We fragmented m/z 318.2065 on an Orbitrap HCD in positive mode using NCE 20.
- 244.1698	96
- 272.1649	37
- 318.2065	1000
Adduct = [M+H]+
Formula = C19H27NO3
Fragments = 272.1649 C17H22NO2+, 244.1698 C16H22NO+
Neutral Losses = C2H6O (ethanol) to 272.1649
Groups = ester, alcohol, tertiary amine, benzene ring, piperidine
Smiles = CCOC(=O)C12CCC(O)CC1CCN(Cc1ccccc1)C2
